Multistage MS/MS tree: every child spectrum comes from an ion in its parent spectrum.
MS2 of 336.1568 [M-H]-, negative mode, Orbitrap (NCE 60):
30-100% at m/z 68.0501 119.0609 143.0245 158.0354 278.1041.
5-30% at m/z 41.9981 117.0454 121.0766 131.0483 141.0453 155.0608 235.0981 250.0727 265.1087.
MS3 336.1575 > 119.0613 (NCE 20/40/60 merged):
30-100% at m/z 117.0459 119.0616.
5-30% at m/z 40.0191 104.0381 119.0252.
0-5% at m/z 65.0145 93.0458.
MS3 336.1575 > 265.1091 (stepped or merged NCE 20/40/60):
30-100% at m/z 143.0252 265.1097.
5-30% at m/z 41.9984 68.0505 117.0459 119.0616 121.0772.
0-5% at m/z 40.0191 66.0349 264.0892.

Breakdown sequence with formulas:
C17H18N7O- -(C10H11N5O)-> C7H7N2-
formula: C17H19N7O
smiles: CCn1nnnc1-c1cccc(NC(=O)c2cnc3n2CCCC3)c1
